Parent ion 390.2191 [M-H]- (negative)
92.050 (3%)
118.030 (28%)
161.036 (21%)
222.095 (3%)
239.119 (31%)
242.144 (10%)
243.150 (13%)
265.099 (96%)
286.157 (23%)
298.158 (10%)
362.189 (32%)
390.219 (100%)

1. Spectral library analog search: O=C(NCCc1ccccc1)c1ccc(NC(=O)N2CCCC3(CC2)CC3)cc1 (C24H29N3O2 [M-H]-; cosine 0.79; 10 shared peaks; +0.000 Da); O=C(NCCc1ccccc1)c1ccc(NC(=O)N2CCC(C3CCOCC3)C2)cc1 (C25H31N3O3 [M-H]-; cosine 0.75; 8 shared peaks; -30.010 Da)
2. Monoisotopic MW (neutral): 391.2260
3. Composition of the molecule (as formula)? C24H29N3O2
4. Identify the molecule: 3-cyclobutyl-N-{4-[(2-phenylethyl)carbamoyl]phenyl}pyrrolidine-1-carboxamide
5. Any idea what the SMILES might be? O=C(NCCc1ccccc1)c1ccc(NC(=O)N2CCC(C3CCC3)C2)cc1
6. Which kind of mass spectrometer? Bruker timsTOF Pro 2
7. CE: 40 eV
8. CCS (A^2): 217.6
